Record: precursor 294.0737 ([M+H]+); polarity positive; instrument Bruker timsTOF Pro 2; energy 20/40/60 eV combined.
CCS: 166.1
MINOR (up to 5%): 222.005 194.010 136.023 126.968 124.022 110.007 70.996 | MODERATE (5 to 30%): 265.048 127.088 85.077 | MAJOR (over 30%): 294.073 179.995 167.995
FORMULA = C13H15N3OS2
FRAGMENTS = 265.048 C12H13N2OS2+; 179.995 C8H6NS2+; 167.995 C7H6NS2+; 136.023 C7H6NS+; 127.088 C6H11N2O+; 110.007 C5H4NS+; 85.077 C4H9N2+
RDBE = 8
SMILES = O=C1CCN(Cc2cnc(-c3cccs3)s2)CCN1
NAME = 1-{[2-(thiophen-2-yl)-1,3-thiazol-5-yl]methyl}-1,4-diazepan-5-one
